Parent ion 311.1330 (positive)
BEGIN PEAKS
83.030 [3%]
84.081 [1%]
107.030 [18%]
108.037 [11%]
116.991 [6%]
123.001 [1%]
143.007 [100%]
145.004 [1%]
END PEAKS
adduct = [M+H]+
neutral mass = 310.1248
candidate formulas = C8H18F4N4O4 (-2.2 ppm), C16H20ClFN2O (+2.9 ppm), C19H19ClN2 (+6.6 ppm), C11H20ClF5N2 (+7.1 ppm); 37 CHNOPSFCl formulas within 10 ppm
formula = C16H20ClFN2O
fragments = 143.007 C7H5ClF+; 108.037 C7H5F+; 107.030 C7H4F+
smiles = O=C1CC(C2CCCCN2Cc2cc(F)ccc2Cl)CN1
instrument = Bruker timsTOF Pro 2
collision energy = 60 eV
ccs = 169.2
